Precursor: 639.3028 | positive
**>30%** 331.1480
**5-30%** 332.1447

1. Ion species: [2M+Na]+
2. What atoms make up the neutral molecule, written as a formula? C16H24N2O2S
3. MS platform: Bruker timsTOF Pro 2
4. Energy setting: 20/40/60 eV combined
5. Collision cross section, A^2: 262.7
